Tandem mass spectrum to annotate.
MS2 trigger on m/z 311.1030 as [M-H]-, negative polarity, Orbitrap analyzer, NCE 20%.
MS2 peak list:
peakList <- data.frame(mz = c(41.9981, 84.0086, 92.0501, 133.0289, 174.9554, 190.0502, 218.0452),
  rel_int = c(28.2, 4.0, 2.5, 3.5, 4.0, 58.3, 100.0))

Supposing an [M-H]- ion, M works out to 311.1030 + 1.0073 = 312.1103 Da.
Tolerance 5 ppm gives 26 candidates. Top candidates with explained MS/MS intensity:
C12H17ClN6O2 +0.4 ppm, 98%
C17H16N2O4 -2.3 ppm, 98%
C10H13FN8O3 +2.6 ppm, 98%
C10H16N8O2S -4.5 ppm, 98%
Tied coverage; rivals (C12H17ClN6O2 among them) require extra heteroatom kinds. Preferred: C17H16N2O4, -2.3 ppm, RDBE 11.
What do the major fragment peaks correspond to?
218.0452 C11H8NO4-, loss of C6H7N
190.0502 C10H8NO3-, loss of C7H7NO
133.0289 C8H5O2-, loss of C9H10N2O2
84.0086 C3H2NO2-, loss of C14H13NO2
41.9981 CNO-, loss of C16H15NO3; cyanate
The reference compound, O=C(NCC(O)c1ccc(-c2ccco2)o1)Nc1ccccc1, has the formula C17H16N2O4.
